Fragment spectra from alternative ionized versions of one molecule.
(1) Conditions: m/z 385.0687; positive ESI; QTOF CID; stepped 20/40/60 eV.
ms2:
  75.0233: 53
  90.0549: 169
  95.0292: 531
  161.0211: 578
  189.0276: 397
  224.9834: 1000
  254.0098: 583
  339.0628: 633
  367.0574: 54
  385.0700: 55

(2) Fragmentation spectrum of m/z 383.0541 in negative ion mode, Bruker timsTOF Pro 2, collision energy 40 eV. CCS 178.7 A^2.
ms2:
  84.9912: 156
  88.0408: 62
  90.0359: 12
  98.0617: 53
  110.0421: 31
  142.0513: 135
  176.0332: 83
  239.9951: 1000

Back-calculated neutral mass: 384.0614 from 385.0687 as [M+H]+; 384.0614 from 383.0541 as [M-H]-.
{"formula": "C13H15F3N2O6S", "fragments": "from the [M-H]- precursor, 142.0513 C6H8NO3-, 98.0617 C5H8NO-, 88.0408 C3H6NO2-, 84.9912 CF3O-", "smiles": "CC(NC(=O)CCNS(=O)(=O)c1ccc(OC(F)(F)F)cc1)C(=O)O", "name": "(2S)-2-{3-[4-(trifluoromethoxy)benzenesulfonamido]propanamido}propanoic acid"}
